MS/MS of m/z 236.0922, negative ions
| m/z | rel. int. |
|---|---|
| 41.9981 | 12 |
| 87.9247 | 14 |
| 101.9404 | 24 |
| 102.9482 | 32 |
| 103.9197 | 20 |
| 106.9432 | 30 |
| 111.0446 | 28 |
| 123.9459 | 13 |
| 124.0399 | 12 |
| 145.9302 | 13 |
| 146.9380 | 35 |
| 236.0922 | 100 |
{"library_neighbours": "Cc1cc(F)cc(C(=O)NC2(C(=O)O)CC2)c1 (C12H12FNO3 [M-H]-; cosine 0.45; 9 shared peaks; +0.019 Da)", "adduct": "[M-H]-", "candidate_formulas": "C7H16ClN5O2 (+0.9 ppm), C6H16N5O3P (+1.7 ppm), C10H17F2NOS (-1.8 ppm), C12H15NO4 (-2.7 ppm); 5 CHNOPSFCl formulas within 5 ppm", "formula": "C12H15NO4", "precursor_ion": "C12H14NO4-", "fragments": "124.0399 C6H6NO2-; 111.0446 C6H7O2-; 41.9981 CNO-", "diagnostic_ions": "41.9981 = cyanate", "rdbe": "6", "smiles": "Cc1ccoc1C(=O)NC1CCC(C(=O)O)C1", "instrument": "Orbitrap ID-X", "collision_energy": "30% (normalized)"}
